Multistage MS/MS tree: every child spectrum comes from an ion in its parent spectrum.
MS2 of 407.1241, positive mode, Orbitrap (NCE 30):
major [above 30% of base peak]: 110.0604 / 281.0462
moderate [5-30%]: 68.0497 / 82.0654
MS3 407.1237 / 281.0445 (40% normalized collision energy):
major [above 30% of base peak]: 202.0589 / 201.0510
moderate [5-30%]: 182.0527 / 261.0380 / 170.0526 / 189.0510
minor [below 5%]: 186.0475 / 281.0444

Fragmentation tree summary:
C20H21F2N2O3S+, minus C6H10N2O gives C14H11F2O2S+
Precursor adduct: [M+H]+. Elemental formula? C20H20F2N2O3S. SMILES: n1oc(C)c(CNC(c2cccc(S(C)(=O)=O)c2)c2cc(F)ccc2F)c1C.
